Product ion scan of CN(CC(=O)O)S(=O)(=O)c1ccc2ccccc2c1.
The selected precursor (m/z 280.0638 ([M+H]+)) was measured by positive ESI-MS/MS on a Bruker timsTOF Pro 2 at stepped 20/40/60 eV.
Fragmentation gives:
[77.039, 3.9] [101.039, 2.2] [126.047, 4.6] [127.055, 100.0] [145.065, 2.1] [155.061, 3.9] [191.017, 21.8] [234.059, 9.5]
Collision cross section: 158.5
